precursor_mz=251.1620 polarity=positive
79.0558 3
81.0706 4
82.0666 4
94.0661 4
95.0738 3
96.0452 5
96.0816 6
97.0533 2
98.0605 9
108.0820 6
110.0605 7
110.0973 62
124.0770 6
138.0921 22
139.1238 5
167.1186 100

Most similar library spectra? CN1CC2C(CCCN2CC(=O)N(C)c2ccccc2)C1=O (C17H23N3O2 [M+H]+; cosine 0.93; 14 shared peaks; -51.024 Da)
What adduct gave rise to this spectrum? [M+H]+
Formulas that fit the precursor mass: C13H21F3O (+1.1 ppm), C11H18N6O (+2.1 ppm), C8H19FN6O2 (-2.5 ppm), C13H24F2S (-7.8 ppm), C15H22O3 (-8.7 ppm); 10 CHNOPSFCl formulas within 10 ppm
What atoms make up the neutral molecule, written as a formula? C11H18N6O
Annotate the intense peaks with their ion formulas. 167.1186 C9H15N2O+, 138.0921 C8H12NO+, 124.0770 C7H10NO+, 110.0973 C7H12N+, 110.0605 C6H8NO+, 108.0820 C7H10N+, 98.0605 C5H8NO+, 96.0816 C6H10N+
Functional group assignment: lactam; tertiary amine; piperidine
Translate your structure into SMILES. CN1CC2C(CCCN2Cc2nnnn2C)C1=O
Which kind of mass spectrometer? Bruker timsTOF Pro 2
CE: 40 eV
Collision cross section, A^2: 207.7
